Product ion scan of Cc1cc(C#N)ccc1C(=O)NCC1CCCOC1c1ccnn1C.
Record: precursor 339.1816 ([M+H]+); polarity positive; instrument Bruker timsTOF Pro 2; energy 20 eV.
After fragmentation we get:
s (>30%): m/z 167.119 [C9H15N2O+]; 179.118 [C10H15N2O+]; 339.182 [C19H23N4O2+]
m (5-30%): m/z 97.065 [C6H9O+]; 144.045 [C9H6NO+]
w (<5%): m/z 95.060 [C5H7N2+]
Ion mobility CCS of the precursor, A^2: 188.7
